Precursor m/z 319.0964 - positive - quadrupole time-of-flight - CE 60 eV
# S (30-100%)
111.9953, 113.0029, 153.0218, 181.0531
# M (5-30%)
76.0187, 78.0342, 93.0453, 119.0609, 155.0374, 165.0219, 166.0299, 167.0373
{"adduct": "[M+H]+", "formula": "C15H15ClN4O2", "smiles": "O=C(O)c1cccc(N2CCN(c3ccc(Cl)cn3)CC2)n1"}
